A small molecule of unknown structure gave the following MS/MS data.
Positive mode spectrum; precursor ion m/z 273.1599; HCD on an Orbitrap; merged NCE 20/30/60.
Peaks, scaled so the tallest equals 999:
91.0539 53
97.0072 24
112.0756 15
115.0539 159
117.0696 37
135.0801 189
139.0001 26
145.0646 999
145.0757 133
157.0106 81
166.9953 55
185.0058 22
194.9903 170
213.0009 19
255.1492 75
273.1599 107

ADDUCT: [M+H]+
FORMULA: C16H20N2O2
SMILES: O=C(NC1CCCCNC1=O)c1ccc2c(c1)CCC2
